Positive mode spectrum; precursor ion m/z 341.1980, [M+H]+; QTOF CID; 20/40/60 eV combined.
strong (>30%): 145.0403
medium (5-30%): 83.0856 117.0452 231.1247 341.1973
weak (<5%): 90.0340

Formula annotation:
C19H24N4O2
Functional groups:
amide, benzene ring, piperazine, imidazole
Inferred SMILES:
O=C(c1ccc2[nH]cnc2c1)N1CCN(C(=O)C2CCCCC2)CC1
What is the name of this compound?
5-(4-cyclohexanecarbonylpiperazine-1-carbonyl)-1H-1,3-benzodiazole
